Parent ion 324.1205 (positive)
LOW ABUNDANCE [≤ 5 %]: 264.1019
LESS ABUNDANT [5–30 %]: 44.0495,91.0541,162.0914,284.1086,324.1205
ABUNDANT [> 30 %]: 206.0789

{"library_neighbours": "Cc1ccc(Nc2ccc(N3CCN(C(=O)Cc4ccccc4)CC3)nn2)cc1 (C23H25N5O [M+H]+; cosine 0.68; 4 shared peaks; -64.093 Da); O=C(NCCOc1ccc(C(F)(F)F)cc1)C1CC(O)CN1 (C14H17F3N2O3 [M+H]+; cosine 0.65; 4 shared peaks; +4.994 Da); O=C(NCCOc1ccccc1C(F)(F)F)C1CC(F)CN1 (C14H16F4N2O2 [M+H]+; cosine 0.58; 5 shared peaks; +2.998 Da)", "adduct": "[M+H]+", "neutral_mass": "323.1133", "formula": "C17H16F3NO2", "fragments": "284.1086 C17H15FNO2+; 206.0789 C9H11F3NO+; 162.0914 C10H12NO+; 91.0541 C7H7+; 44.0495 C2H6N+", "diagnostic_ions": "91.0541 = benzyl/tropylium", "smiles": "O=C(Cc1ccccc1)NCCOc1cccc(C(F)(F)F)c1", "instrument": "Orbitrap ID-X", "collision_energy": "NCE 20"}
